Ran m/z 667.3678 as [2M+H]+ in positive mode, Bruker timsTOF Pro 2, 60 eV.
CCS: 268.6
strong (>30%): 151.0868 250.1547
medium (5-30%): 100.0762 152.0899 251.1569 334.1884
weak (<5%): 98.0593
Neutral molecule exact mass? 333.1801
MolecularFormula: C16H23N5O3
What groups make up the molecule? amide; methoxy; pyrrolidine; pyrazole
SMILES: C1C(OC)CC(c2nc(C)no2)N1C(=O)c1cc(C(C)(C)C)n[nH]1
